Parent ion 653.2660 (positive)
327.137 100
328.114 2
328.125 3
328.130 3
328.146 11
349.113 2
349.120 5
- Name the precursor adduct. [2M+H]+
- What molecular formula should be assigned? C16H15FN6O
- For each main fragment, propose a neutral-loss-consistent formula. 327.137 C16H16FN6O+
- What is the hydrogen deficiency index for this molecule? 12
- Instrument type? Bruker timsTOF Pro 2
- Which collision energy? 20 eV
- Collision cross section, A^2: 256.8
